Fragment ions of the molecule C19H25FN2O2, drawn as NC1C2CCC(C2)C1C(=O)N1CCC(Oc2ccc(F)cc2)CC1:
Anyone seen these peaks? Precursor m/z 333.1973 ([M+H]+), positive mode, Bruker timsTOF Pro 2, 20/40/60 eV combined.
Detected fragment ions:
w, ≤ 5 % | 110.0605 [C6H8NO+]	93.0705	77.0395	250.1245 [C14H17FNO2+]	94.0663	194.0618 [C10H9FNO2+]	125.0404 [C7H6FO+]	95.0299 [C6H4F+]	91.0547 [C7H7+]
m, 5–30 % | 84.0817 [C5H10N+]	316.1713 [C19H23FNO2+]	72.0454 [C3H6NO+]	138.0919 [C8H12NO+]	222.0934 [C12H13FNO2+]
s, > 30 % | 333.1980 [C19H26FN2O2+]	196.1140 [C11H15FNO+]
